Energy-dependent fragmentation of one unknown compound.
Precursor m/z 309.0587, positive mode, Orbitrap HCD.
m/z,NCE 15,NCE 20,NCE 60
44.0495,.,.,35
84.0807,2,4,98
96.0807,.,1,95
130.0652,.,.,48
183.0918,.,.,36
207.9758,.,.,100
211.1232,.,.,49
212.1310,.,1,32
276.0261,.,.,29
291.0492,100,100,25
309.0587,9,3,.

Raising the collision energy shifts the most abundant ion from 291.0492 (C14H16BrN2+) to 207.9758 (C9H7BrN+).
What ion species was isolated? [M+H]+. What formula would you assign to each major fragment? 291.0492 C14H16BrN2+, 276.0261 C13H13BrN2+, 212.1310 C14H16N2+, 211.1232 C14H15N2+, 207.9758 C9H7BrN+, 183.0918 C12H11N2+, 130.0652 C9H8N+, 96.0807 C6H10N+. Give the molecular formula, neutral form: C14H17BrN2O. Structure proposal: CN1CCCC1C(O)c1c[nH]c2ccc(Br)cc12.
